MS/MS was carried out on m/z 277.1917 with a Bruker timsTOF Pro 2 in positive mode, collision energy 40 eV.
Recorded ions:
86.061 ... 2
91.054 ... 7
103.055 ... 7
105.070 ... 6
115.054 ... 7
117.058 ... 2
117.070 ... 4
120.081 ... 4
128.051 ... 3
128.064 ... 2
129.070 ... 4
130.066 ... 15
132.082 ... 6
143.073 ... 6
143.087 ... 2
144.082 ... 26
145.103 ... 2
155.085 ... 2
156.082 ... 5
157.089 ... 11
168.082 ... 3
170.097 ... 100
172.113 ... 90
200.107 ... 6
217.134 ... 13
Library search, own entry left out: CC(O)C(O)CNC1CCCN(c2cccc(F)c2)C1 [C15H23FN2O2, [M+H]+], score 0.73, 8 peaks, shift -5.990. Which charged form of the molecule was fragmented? [M+H]+. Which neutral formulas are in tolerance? C9H24N8S (-0.1 ppm), C13H25FN2O3 (-1.8 ppm), C16H24N2O2 (+2.3 ppm), C15H29ClO2 (-4.3 ppm), C11H25ClN6 (+5.4 ppm); 8 CHNOPSFCl formulas within 10 ppm. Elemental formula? C16H24N2O2. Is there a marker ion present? 91.054 = benzyl/tropylium. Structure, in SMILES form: CC(C)OC(CN1CCC(C(N)=O)C1)c1ccccc1. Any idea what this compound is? 1-[2-phenyl-2-(propan-2-yloxy)ethyl]pyrrolidine-3-carboxamide.
